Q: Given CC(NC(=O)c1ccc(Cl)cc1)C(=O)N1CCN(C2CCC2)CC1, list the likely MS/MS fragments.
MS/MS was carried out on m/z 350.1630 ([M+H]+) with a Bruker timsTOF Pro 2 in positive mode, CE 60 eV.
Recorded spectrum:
[141.139]=7; [138.995]=100
[111.000]=39; [99.092]=5
[87.092]=7; [75.023]=3
Ion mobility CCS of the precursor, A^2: 181.5
